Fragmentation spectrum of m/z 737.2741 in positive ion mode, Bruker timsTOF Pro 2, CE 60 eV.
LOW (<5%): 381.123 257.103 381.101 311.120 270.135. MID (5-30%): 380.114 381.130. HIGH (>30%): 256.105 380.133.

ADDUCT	[2M+Na]+
FORMULA	C15H18F3N5O2
PRECURSOR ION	C30H36F6N10NaO4+
SMILES	Cc1conc1NC(=O)N(C)CC1CCc2nc(C(F)(F)F)cn2C1
